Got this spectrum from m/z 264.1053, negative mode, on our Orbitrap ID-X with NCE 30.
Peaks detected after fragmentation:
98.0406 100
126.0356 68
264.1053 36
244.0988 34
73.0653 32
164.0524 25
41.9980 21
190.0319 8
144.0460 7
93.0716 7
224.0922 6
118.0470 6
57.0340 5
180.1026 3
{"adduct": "[M-H]-", "formula": "C11H17F2NO4", "smiles": "CC(C)(C)OC(=O)N1CC(F)(F)CC1(C)C(=O)O"}
